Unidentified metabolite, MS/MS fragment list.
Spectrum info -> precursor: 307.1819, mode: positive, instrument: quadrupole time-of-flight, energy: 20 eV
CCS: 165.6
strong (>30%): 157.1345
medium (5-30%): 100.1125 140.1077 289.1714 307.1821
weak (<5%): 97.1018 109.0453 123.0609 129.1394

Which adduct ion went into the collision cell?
[M+H]+
Neutral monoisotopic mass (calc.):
306.1744
Best-matching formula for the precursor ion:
C17H24FN2O2+
List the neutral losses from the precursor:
H2O (water) to 289.1714
Formula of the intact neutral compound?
C17H23FN2O2
RDBE:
7
Any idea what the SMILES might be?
c1(F)ccc(CCC(=O)NC2C(=O)NCC2(CC)CC)cc1
